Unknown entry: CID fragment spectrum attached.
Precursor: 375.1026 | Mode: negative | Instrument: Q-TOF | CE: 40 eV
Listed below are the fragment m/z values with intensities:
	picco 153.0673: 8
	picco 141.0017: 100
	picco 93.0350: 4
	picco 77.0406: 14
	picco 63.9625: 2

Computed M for [M-H]-: 375.1026 + 1.0073 = 376.1099
Mass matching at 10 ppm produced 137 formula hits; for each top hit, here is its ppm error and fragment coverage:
C11H20N8O3S2 -0.3 ppm, 100%
C13H23F3N2O3S2 -0.9 ppm, 100%
C15H21FN2O6S -1.5 ppm, 100%
C18H20N2O5S +1.6 ppm, 100%
Fragment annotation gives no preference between C18H20N2O5S and C11H20N8O3S2; C18H20N2O5S is the formula (+1.6 ppm, RDBE 10).
So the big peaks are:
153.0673 C7H9N2O2-, loss of C11H10O3S
141.0017 C6H5O2S-, loss of C12H14N2O3
93.0350 C6H5O-, loss of C12H14N2O4S
77.0406 C6H5-, loss of C12H14N2O5S
The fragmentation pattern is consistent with NC(=O)C1CCCC1NC(=O)c1ccc(CS(=O)(=O)c2ccccc2)o1, formula C18H20N2O5S.
